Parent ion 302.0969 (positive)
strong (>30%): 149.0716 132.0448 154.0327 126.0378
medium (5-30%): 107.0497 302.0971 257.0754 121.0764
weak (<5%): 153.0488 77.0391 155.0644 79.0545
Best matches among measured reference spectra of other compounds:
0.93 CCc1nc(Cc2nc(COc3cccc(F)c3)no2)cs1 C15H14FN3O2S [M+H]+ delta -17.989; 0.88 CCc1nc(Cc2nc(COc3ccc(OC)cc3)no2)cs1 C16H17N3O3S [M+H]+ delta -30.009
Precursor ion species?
[M+H]+
Neutral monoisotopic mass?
301.0885
Provide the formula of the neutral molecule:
C15H15N3O2S
Assign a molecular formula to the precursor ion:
C15H16N3O2S+
Which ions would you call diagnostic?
77.0391 = phenyl
Inferred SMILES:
CCc1nc(Cc2nc(COc3ccccc3)no2)cs1
MS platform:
Bruker timsTOF Pro 2
CE:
20 eV
CCS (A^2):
165.9
